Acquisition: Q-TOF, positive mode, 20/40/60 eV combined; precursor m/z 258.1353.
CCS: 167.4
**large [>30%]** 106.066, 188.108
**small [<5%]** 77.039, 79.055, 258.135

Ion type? [M+H]+
What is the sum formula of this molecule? C13H15N5O
Formula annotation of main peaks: 188.108 C12H14NO+, 106.066 C7H8N+, 77.039 C6H5+
Which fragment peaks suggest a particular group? 77.039 = phenyl
Propose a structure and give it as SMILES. O=C(Nc1ccc(Cc2nnn[nH]2)cc1)C1CCC1
